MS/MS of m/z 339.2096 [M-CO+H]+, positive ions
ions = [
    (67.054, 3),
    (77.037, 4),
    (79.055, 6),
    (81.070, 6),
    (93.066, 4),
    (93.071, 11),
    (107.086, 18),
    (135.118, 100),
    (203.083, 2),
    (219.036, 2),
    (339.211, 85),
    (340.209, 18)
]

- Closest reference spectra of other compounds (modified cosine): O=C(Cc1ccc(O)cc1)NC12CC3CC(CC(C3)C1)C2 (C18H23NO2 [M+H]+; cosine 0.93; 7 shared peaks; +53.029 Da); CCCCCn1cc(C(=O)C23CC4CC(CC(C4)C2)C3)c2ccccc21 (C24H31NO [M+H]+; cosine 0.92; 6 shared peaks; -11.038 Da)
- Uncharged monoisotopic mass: 366.1977
- Deduce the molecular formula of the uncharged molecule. C19H30N2O3S
- Which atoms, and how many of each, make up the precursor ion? C18H31N2O2S+
- Tentative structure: CC1(S(=O)(=O)N2CCN(C(=O)C34CC5CC(CC(C5)C3)C4)CC2)CC1
- Instrument: Bruker timsTOF Pro 2
- Which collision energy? stepped 20/40/60 eV
- CCS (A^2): 178.3
